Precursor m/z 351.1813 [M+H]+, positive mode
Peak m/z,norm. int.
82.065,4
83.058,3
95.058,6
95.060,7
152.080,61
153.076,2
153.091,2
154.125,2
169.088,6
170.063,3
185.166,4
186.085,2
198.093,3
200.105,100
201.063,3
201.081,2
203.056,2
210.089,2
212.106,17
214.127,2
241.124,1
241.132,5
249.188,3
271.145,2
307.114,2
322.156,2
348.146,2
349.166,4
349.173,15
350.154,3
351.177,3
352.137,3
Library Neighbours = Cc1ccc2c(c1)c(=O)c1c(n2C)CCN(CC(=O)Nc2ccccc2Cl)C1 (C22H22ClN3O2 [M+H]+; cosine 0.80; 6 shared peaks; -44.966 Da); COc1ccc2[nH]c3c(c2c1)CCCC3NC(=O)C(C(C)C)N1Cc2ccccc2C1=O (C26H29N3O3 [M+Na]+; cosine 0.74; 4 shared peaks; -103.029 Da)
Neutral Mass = 350.1743
Formula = C20H22N4O2
Fragments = 212.106 C14H14NO+; 200.105 C13H14NO+; 169.088 C12H11N+; 152.080 C7H10N3O+; 95.060 C5H7N2+
Smiles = COc1ccc2[nH]cc(C3=CCN(Cc4nc(C5CC5)no4)CC3)c2c1
Instrument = Bruker timsTOF Pro 2
Collision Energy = 20 eV
Ccs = 195.2
